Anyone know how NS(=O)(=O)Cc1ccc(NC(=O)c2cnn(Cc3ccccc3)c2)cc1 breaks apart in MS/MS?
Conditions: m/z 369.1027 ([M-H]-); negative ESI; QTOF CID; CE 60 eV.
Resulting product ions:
Intense [30-100%]: 78.9741. Moderate [5-30%]: 61.9704 63.9628 79.9815.
